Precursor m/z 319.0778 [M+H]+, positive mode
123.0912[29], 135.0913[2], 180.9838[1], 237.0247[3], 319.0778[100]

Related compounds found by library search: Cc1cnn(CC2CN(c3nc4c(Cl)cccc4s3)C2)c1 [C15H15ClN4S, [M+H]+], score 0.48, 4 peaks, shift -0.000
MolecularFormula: C15H15ClN4S
Annotated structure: Cc1nccn1CC1CN(c2nc3ccc(Cl)cc3s2)C1
Instrument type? Orbitrap ID-X
Collision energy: NCE 20%
